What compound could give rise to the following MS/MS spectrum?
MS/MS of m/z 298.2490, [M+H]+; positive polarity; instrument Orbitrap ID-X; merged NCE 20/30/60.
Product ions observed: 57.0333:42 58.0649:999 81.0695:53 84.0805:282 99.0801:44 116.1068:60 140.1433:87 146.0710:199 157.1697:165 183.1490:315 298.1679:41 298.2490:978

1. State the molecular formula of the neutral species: C16H31N3O2
2. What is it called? 1-(3-methyloxan-3-yl)-3-(2,2,6,6-tetramethylpiperidin-4-yl)urea
3. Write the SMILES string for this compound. CC1(C)CC(NC(=O)NC2(C)CCCOC2)CC(C)(C)N1
